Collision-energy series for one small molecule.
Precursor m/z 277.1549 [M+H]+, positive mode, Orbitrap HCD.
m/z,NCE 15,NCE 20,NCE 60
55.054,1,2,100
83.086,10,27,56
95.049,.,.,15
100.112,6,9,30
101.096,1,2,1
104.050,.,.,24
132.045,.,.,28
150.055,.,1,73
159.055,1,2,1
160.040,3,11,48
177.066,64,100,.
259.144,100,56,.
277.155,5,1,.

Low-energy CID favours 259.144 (C15H19N2O2+), whereas high-energy CID favours 55.054 (C4H7+).
FORMULA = C15H20N2O3
SMILES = CC(C)(O)C(C)(C)NC(=O)Cc1noc2ccccc12
